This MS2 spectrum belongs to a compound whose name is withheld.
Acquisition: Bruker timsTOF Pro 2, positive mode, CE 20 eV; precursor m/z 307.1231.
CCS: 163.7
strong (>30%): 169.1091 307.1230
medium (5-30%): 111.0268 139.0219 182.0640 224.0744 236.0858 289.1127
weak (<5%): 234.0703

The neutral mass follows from [M+H]+ as 307.1231 - 1.0073 = 306.1158 Da.
formula_candidates=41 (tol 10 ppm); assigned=C14H18N4O2S; error=+2.5 ppm; rdbe=8
Here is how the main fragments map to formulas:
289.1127 C14H17N4OS+, loss of water (H2O)
224.0744 C11H14NO2S+, loss of C3H5N3
182.0640 C9H12NOS+, loss of C5H7N3O
169.1091 C7H13N4O+, loss of C7H6OS
139.0219 C7H7OS+, loss of C7H12N4O
111.0268 C6H7S+, loss of C8H12N4O2
Substructures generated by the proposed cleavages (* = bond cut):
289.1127 *CCN(CC(*)c1nc(C)n[nH]1)C(=O)C(C)c1cccs1
224.0744 *C1CN(C(=O)C(C)c2cccs2)CCO1
169.1091 *N1CCOC(c2nc(C)n[nH]2)C1
139.0219 *C(=O)C(C)c1cccs1
Solution: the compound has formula C14H18N4O2S and SMILES Cc1n[nH]c(C2CN(C(=O)C(C)c3cccs3)CCO2)n1.
